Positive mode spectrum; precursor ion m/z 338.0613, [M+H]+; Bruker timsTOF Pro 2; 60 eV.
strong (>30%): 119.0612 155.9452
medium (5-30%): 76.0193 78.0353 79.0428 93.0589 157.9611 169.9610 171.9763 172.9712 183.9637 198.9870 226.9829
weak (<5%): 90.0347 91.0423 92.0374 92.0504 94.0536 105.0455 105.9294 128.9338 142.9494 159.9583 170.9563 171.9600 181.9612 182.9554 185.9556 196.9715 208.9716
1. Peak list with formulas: 157.9611 C5H5BrN+; 155.9452 C5H3BrN+; 119.0612 C7H7N2+
2. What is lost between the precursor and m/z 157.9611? C8H12N4O
3. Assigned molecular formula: C13H16BrN5O
4. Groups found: amide, aniline nitrogen, pyridine, pyrazole, aryl bromide
5. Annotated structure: CCn1cc(NC(=O)c2cc(Br)cnc2N(C)C)cn1
